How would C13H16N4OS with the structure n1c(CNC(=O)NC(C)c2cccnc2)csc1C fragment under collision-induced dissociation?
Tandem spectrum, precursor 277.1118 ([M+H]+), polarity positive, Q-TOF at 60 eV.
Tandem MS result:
70.9948/1.00
77.0386/0.24
78.0337/0.31
79.0416/0.23
79.0531/0.05
106.0655/0.56
112.0213/0.73
149.0686/0.04
149.0728/0.03
